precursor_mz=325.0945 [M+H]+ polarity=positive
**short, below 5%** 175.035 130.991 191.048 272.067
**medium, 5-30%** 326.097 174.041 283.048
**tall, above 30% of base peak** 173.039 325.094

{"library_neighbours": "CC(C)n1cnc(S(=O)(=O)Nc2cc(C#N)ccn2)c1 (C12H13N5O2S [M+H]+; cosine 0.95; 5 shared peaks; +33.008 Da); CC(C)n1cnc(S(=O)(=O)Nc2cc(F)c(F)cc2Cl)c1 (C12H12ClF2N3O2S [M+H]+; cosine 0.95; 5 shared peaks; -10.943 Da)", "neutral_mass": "324.0868", "formula": "C11H15F3N4O2S", "fragments": "283.048 C8H10F3N4O2S+; 173.039 C6H9N2O2S+; 130.991 C3H3N2O2S+", "smiles": "CC(C)n1cnc(S(=O)(=O)N(CCC#N)CC(F)(F)F)c1", "name": "N-(2-cyanoethyl)-1-(propan-2-yl)-N-(2,2,2-trifluoroethyl)-1H-imidazole-4-sulfonamide", "instrument": "Bruker timsTOF Pro 2", "collision_energy": "20 eV", "ccs": "161.7"}
